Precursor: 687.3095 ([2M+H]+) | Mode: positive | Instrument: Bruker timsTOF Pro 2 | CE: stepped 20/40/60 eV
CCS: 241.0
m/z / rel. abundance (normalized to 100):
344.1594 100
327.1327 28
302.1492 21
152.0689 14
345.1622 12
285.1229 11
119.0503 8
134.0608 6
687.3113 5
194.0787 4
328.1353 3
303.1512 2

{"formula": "C16H20F3N3O2", "groups": "amide; secondary amine; benzene ring; piperidine; trifluoromethyl", "smiles": "CC(=O)N1CC(NCc2cccc(C(N)=O)c2)CCC1C(F)(F)F", "name": "3-({[1-acetyl-6-(trifluoromethyl)piperidin-3-yl]amino}methyl)benzamide"}
